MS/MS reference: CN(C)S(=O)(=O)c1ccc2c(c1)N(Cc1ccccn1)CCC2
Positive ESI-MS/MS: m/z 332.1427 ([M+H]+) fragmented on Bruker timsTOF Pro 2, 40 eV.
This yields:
big peaks, 30-100%:
93.0584 [C6H7N+] 130.0661 [C9H8N+] 132.0818 [C9H10N+] 133.0894 [C9H11N+] 168.0816 195.0933 [C13H11N2+] 196.1088 223.1238 [C15H15N2+]
